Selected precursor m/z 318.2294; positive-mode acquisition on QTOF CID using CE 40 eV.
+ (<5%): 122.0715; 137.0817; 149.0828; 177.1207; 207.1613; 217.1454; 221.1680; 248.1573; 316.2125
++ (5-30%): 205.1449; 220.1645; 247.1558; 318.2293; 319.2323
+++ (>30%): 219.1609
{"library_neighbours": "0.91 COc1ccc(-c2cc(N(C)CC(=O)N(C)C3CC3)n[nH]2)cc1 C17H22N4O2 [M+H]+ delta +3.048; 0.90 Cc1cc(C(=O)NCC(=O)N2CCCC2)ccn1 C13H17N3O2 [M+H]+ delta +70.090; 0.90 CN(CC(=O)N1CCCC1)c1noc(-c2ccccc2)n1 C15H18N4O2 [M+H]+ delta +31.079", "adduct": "[M+H]+", "neutral_mass": "317.2216", "formula": "C17H27N5O", "precursor_ion": "C17H28N5O+", "fragments": "247.1558 C13H19N4O+, 219.1609 C12H19N4+, 205.1449 C11H17N4+", "groups": "amide, piperidine, pyrrolidine, pyrimidine", "smiles": "CC1CCCN(c2cc(N(C)CC(=O)N3CCCC3)ncn2)C1"}
